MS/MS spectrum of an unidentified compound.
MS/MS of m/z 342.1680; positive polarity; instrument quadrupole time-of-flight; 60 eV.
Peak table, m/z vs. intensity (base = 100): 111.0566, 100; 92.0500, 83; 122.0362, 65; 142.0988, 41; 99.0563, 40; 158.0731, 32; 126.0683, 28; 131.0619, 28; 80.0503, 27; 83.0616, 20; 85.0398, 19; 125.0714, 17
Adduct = [M+H]+
Formula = C16H19N7O2
Groups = urea, pyridine, piperazine, pyrazole
Smiles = O=C(Nc1ccn(Cc2ccncc2)n1)N1CCN2C(=O)NCC2C1
